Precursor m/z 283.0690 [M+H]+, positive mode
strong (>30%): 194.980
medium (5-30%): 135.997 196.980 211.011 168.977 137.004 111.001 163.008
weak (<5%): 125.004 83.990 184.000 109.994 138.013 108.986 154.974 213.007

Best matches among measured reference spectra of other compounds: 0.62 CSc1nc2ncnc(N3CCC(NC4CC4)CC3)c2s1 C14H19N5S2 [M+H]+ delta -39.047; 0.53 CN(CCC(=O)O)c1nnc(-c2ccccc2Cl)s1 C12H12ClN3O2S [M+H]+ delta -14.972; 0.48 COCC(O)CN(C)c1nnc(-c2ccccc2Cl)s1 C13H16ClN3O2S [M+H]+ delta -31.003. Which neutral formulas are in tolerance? C11H14N4OS2 (+2.9 ppm), C9H19N2O2PS2 (-3.0 ppm), C10H19ClN2OS2 (-3.6 ppm), C7H12ClFN6O3 (-9.3 ppm), C8H15F4O4P (-9.5 ppm); 47 CHNOPSFCl formulas within 10 ppm. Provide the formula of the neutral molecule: C11H14N4OS2. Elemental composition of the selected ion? C11H15N4OS2+. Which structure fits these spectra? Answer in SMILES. n1cnc2nc(SC)sc2c1N1CC(O)(CC)C1. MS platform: Bruker timsTOF Pro 2. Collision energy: 60 eV. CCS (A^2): 161.1.
